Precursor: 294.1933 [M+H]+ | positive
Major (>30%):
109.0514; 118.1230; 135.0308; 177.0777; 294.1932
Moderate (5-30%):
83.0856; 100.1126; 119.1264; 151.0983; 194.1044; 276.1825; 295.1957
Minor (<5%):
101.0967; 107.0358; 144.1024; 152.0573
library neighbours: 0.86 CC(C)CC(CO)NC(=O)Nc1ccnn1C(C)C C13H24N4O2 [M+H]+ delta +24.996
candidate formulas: C12H28N3O3P (-2.7 ppm), C14H23N5O2 (+2.9 ppm), C13H28ClN3O2 (-3.3 ppm); 9 CHNOPSFCl formulas within 10 ppm
formula: C14H23N5O2
fragments: 177.0777 C8H9N4O+, 151.0983 C7H11N4+, 135.0308 C5H3N4O+, 118.1230 C6H16NO+, 109.0514 C4H5N4+
name: 1-[4-cyano-1-(propan-2-yl)-1H-pyrazol-3-yl]-3-[(2S)-1-hydroxy-3,3-dimethylbutan-2-yl]urea
smiles: CC(C)n1cc(C#N)c(NC(=O)NC(CO)C(C)(C)C)n1
instrument: Bruker timsTOF Pro 2
collision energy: stepped 20/40/60 eV
ccs: 174.7
